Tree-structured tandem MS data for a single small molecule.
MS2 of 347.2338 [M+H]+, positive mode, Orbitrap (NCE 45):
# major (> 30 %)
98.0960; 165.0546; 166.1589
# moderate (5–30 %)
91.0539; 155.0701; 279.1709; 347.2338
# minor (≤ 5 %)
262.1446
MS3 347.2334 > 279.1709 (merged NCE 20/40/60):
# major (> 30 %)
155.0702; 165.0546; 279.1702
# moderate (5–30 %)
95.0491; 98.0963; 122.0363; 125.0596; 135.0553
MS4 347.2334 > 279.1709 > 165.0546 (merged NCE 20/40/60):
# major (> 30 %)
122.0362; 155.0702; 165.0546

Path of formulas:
C20H31N2O3+ -(C5H8)-> C15H23N2O3+ -(C6H14N2)-> C9H9O3+
FORMULA: C20H30N2O3
SMILES: COc1cc(OC)cc(C(=O)NCC2CCN(C3CCCC3)CC2)c1
